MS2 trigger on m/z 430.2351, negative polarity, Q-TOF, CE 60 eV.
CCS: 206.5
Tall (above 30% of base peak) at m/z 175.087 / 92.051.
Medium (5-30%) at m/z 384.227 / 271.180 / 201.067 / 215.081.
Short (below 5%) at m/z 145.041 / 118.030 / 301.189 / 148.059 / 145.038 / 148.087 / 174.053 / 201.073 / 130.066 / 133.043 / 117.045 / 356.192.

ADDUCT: [M+HCOO]-
FORMULA: C22H31N3O3
SMILES: O=C(CN1CCCC(CC2CCOC2)C1)Nc1cccc(C(=O)NC2CC2)c1
